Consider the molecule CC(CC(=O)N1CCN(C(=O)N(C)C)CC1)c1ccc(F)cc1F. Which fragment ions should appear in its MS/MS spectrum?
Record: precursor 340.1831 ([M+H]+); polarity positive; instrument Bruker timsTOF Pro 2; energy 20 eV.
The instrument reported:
+++ (> 30 %): m/z 158.129 [C7H16N3O+]
++ (5–30 %): m/z 113.071 [C5H9N2O+] / 141.052 [C8H7F2+] / 295.126 [C15H17F2N2O2+] / 340.184 [C17H24F2N3O2+]
+ (≤ 5 %): m/z 72.045 [C3H6NO+]
CCS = 173.4
